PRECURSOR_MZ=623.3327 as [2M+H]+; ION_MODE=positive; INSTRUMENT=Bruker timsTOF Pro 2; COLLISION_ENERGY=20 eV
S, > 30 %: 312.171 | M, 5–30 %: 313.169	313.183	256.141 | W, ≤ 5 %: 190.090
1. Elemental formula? C18H21N3O2
2. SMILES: CCC(=O)N(C)c1ccccc1C(=O)NCc1ccncc1C
